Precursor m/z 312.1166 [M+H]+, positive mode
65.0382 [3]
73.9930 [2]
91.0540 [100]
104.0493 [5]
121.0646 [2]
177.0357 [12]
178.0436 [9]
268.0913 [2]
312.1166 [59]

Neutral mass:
311.1092
Which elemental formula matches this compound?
C17H17N3OS
Which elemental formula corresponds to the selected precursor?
C17H18N3OS+
Major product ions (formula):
178.0436 C8H8N3S+, 91.0540 C7H7+
Assign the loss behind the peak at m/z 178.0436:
C9H10O
Structure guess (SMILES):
OCCn1c(SCc2ccccc2)nnc1-c1ccccc1
Instrument:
Orbitrap ID-X
CE:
NCE 20/45/60 merged
